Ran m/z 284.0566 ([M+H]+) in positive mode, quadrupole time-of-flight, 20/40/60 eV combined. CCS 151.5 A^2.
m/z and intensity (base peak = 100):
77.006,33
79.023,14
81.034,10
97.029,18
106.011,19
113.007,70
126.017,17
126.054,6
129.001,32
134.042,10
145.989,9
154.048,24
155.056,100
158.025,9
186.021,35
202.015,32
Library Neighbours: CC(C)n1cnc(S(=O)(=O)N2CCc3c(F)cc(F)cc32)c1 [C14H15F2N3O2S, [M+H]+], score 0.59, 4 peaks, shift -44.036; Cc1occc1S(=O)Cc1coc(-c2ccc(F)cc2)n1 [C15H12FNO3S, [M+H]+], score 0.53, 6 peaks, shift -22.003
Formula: C10H12F3NO3S
Fragments: 202.015 C5H7F3NO2S+, 186.021 C5H7F3NOS+, 154.048 C5H7F3NO+, 106.011 C3H2F2NO+, 77.006 C2H5OS+
Smiles: Cc1occc1S(=O)C(C)C(=O)NCC(F)(F)F
